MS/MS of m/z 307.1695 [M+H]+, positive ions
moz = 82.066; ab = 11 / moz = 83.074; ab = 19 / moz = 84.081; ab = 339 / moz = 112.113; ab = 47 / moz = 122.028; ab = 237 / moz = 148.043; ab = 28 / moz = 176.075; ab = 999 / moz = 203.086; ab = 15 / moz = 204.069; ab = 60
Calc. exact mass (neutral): 306.1613. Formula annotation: C13H26N2O4S. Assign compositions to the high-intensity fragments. 204.069 C8H14NO3S+, 176.075 C7H14NO2S+, 122.028 C3H8NO2S+, 112.113 C7H14N+, 84.081 C5H10N+. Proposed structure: CCS(=O)(=O)N1CCCC(C(=O)NC(C)(C)CCO)C1. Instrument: Bruker timsTOF Pro 2. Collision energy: 40 eV. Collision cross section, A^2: 166.6.
